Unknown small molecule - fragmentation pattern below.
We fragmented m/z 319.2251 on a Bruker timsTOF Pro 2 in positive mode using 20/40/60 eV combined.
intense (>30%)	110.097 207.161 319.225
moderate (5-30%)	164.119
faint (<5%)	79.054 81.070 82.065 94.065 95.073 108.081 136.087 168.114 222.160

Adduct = [M+H]+
Neutral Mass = 318.2168
Precursor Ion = C16H27N6O+
Fragments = 207.161 C11H19N4+, 164.119 C9H14N3+, 136.087 C7H10N3+, 110.097 C7H12N+
Formula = C16H26N6O
Rdbe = 7
Groups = tertiary amine; piperidine
Name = 3-[(3,5-dimethyl-1H-1,2,4-triazol-1-yl)methyl]-1-{[5-(propan-2-yl)-1,3,4-oxadiazol-2-yl]methyl}piperidine
Smiles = Cc1nc(C)n(CC2CCCN(Cc3nnc(C(C)C)o3)C2)n1
